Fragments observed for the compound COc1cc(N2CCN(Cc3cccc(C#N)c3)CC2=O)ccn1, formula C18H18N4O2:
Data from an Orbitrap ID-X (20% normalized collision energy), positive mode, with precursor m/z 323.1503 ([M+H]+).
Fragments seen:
295.156 (100) = C17H19N4O+
323.151 (76) = C18H19N4O2+
151.087 (15) = C8H11N2O+
163.087 (9) = C9H11N2O+
165.102 (8) = C9H13N2O+
137.071 (4) = C7H9N2O+
159.092 (2) = C10H11N2+
